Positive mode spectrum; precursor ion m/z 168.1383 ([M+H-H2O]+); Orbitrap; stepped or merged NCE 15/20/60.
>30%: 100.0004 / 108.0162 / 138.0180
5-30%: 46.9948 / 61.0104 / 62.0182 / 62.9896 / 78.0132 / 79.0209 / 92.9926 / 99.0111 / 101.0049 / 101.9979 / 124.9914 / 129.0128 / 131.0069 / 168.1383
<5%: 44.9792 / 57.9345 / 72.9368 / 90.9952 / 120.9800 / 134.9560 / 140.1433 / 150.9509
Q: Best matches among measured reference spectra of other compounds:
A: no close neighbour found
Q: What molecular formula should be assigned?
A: C10H19NO2
Q: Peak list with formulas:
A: 140.1433 C9H18N+
Q: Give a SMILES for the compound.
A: C1CCC(C(=O)O)CN1CC(C)C
Q: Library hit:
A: 1-isobutylpiperidine-3-carboxylic acid
